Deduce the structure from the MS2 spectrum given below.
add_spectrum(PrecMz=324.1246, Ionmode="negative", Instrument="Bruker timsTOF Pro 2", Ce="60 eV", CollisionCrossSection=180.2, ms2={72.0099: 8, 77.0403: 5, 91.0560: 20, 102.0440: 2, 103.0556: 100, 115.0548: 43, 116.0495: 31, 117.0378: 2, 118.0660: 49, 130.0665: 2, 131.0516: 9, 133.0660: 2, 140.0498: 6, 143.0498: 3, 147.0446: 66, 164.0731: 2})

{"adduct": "[M-H]-", "formula": "C19H19NO4", "smiles": "C1OC(CC(=O)NC(Cc2ccccc2)C(=O)O)c2ccccc21"}
